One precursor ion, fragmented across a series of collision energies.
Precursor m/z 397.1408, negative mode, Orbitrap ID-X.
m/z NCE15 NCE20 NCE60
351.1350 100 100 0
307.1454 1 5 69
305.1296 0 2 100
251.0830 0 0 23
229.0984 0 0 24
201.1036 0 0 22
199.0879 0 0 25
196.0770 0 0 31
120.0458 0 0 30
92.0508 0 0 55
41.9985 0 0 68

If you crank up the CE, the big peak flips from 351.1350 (C20H19N2O4-) to 305.1296 (C19H17N2O2-).
Question: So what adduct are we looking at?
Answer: [M+HCOO]-
Question: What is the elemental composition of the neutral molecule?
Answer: C20H20N2O4
Question: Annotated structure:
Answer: O=C(O)c1cccc(C(=O)Nc2cccc(C(=O)N3CCCCC3)c2)c1
